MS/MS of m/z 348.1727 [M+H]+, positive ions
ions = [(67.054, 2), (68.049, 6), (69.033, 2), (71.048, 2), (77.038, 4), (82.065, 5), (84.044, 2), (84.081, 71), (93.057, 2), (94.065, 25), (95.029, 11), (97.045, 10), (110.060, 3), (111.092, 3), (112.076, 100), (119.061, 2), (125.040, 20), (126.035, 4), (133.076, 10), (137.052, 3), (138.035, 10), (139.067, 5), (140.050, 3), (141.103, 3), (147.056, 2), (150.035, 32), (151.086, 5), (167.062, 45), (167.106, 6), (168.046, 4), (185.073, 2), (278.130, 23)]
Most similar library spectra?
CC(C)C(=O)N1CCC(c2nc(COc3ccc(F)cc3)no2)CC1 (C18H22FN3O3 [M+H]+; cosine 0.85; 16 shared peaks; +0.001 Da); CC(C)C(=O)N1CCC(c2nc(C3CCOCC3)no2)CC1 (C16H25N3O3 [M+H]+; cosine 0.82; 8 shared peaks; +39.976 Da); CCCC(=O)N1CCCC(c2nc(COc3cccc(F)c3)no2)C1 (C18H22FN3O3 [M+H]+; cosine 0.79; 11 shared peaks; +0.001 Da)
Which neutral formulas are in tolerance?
C11H28ClFN5O2P (+0.3 ppm), C18H22FN3O3 (+2.6 ppm), C15H23F6NO (-8.5 ppm); 52 CHNOPSFCl formulas within 10 ppm
Give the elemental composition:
C18H22FN3O3
Fragment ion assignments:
278.130 C14H17FN3O2+; 167.062 C8H8FN2O+; 112.076 C6H10NO+; 94.065 C6H8N+; 84.081 C5H10N+
Rings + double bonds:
9
Can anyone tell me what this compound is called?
1-(4-{3-[(3-fluorophenoxy)methyl]-1,2,4-oxadiazol-5-yl}piperidin-1-yl)-2-methylpropan-1-one
SMILES:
CC(C)C(=O)N1CCC(c2nc(COc3cccc(F)c3)no2)CC1
Instrument:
Bruker timsTOF Pro 2
Which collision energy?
40 eV
Collision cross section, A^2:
174.7
